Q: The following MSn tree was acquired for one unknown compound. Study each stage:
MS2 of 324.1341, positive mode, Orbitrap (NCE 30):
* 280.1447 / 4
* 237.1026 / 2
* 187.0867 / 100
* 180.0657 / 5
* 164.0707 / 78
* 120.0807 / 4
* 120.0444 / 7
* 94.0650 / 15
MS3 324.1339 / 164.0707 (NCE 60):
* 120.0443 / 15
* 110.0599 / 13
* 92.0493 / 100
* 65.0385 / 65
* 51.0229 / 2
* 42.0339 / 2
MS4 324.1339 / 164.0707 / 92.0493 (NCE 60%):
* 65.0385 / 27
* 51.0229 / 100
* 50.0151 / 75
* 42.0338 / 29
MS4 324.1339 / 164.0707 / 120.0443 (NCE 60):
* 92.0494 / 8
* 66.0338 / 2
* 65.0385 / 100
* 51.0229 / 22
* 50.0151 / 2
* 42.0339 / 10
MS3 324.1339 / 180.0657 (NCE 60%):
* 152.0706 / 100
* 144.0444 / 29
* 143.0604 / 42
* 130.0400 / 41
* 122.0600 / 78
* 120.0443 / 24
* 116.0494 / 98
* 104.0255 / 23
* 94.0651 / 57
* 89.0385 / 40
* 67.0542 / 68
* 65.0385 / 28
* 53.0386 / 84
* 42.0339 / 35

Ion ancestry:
C18H18N3O3+, minus C9H8N2O gives C9H10NO2+, minus C3H4O2 gives C6H6N+
C18H18N3O3+, minus C9H8N2O gives C9H10NO2+, minus C2H4O gives C7H6NO+
ADDUCT: [M+H]+
FORMULA: C18H17N3O3
NAME: 2-(2-methyl-4-oxo-3(4H)-quinazolinyl)ethyl 6-methylnicotinate
SMILES: Cc1ccc(C(=O)OCCn2c(C)nc3ccccc3c2=O)cn1
